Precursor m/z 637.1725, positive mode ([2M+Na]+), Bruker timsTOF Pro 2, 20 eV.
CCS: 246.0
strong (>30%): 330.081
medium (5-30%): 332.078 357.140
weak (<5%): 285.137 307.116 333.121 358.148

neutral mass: 307.0912
formula: C12H21NO4S2
fragments: 330.081 C12H21NNaO4S2+
